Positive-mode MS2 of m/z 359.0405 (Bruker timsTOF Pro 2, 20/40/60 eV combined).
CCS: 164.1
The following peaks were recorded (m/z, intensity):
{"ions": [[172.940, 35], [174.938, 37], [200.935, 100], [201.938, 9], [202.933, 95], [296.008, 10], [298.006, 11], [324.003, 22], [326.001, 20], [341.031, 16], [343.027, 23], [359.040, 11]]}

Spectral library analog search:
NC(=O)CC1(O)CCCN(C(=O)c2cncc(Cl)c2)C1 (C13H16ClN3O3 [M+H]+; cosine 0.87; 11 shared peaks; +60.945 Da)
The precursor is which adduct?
[M+H]+
Candidate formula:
C14H16BrFN2O3
Functional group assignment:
amide; alcohol; benzene ring; piperidine; aryl fluoride; aryl bromide
Which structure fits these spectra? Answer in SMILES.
NC(=O)CC1(O)CCCN(C(=O)c2cccc(F)c2Br)C1
